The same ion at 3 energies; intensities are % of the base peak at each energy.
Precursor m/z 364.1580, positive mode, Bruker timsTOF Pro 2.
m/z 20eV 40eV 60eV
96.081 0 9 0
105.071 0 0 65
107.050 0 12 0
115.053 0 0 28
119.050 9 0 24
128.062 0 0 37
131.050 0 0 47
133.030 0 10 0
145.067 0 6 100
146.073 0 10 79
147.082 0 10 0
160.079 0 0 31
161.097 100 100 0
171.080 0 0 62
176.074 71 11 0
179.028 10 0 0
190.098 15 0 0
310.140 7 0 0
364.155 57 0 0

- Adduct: [M+H]+
- Propose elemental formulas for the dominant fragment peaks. 190.098 C12H14O2+, 176.074 C7H14NO2S+, 171.080 C12H11O+, 161.097 C11H13O+, 160.079 C7H14NOS+, 146.073 C10H10O+, 131.050 C9H7O+, 128.062 C10H8+
- Formula: C19H25NO4S
- Candidate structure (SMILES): c12ccccc1OC(C)(C)CC2C(=O)N(CC=C)C1CCS(=O)(=O)C1
